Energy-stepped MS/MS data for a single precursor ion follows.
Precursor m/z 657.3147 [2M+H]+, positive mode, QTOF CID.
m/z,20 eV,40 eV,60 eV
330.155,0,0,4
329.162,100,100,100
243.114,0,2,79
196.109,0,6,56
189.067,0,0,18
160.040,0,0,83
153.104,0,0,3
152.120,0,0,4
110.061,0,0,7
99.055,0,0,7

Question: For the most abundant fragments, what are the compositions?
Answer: 329.162 C17H21N4O3+; 243.114 C14H15N2O2+; 196.109 C9H14N3O2+; 189.067 C10H9N2O2+; 160.040 C9H6NO2+
Question: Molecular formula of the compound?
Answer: C17H20N4O3
Question: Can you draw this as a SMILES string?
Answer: Cc1ccc2oc(C(=O)N3CCCC(N4CCNC4=O)C3)cc2n1
Question: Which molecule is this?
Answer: 1-(1-{5-methylfuro[3,2-b]pyridine-2-carbonyl}piperidin-3-yl)imidazolidin-2-one
